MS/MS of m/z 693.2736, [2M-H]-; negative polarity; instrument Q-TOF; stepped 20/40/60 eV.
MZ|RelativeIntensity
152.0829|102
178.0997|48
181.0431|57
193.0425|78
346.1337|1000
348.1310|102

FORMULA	C18H22ClN3O2
PRECURSOR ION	C36H43Cl2N6O4-
GROUPS	amide, phenol, benzene ring, pyrrolidine, pyrazole, aryl chloride
SMILES	CCc1nn(C)cc1C(=O)N1CCC(c2cc(C)c(Cl)cc2O)C1
